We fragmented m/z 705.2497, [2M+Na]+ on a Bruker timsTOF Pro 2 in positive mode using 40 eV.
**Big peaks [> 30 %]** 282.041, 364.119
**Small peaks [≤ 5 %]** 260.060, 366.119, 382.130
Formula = C16H23NO5S
Fragments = 364.119 C16H23NNaO5S+, 282.041 C10H13NNaO5S+
Groups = ester, methoxy, sulfonamide, benzene ring
Smiles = COC(=O)c1ccc(S(=O)(=O)N(C)C(C)C2(C)CC2)c(OC)c1
